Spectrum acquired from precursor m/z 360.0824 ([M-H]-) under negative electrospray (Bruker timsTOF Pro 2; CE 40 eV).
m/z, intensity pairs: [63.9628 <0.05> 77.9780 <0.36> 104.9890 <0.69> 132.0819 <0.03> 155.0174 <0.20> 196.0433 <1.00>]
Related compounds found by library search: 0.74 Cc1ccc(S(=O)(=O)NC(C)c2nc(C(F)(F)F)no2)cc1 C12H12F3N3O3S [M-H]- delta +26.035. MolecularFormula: C17H16FN3O3S. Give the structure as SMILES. CC(NS(=O)(=O)Cc1ccccc1)c1nc(-c2ccc(F)cc2)no1.
